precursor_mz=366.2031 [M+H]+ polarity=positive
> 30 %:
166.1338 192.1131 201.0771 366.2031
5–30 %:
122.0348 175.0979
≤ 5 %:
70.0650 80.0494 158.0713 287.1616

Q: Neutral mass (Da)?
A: 365.1964
Q: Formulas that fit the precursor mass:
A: C19H23N7O (-1.6 ppm), C21H26F3NO (-2.3 ppm), C17H32ClNO5 (-2.9 ppm), C12H28N7O4P (+4.9 ppm); 20 CHNOPSFCl formulas within 5 ppm
Q: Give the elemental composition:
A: C19H23N7O
Q: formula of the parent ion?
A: C19H24N7O+
Q: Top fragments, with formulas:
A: 201.0771 C10H9N4O+; 192.1131 C10H14N3O+; 175.0979 C9H11N4+; 166.1338 C9H16N3+; 122.0348 C5H4N3O+
Q: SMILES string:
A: C1CCC(c2ccnn2C)CN1C(=O)Nc1ccn(Cc2ccncc2)n1
Q: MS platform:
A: Orbitrap ID-X
Q: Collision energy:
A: NCE 20
